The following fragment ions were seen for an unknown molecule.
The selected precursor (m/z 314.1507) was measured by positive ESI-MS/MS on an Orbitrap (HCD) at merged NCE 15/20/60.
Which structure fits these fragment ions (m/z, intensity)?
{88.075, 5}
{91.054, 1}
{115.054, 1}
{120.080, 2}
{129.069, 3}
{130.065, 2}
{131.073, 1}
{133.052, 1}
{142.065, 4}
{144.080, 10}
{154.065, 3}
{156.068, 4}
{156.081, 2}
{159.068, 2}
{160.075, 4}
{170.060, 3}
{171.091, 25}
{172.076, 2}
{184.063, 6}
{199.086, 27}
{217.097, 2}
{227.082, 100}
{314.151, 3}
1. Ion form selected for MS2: [M+H]+
2. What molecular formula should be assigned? C17H19N3O3
3. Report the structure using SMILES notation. Cc1ccccc1-c1ccc(=O)n(CC(=O)N2CCOCC2)n1
